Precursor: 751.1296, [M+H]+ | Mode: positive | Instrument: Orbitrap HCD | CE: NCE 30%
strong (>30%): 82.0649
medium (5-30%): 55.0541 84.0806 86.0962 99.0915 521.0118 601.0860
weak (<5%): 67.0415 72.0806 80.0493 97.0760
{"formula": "C33H31Cl2F3N6O3S2", "smiles": "O=S(=O)(NCc1c(C(=O)NN2CCCCC2)nn(-c2ccc(Cl)cc2Cl)c1-c1ccc(C#Cc2ccc(C(F)(F)F)cc2)s1)N1CCCC1", "name": "CB1-IN-1"}
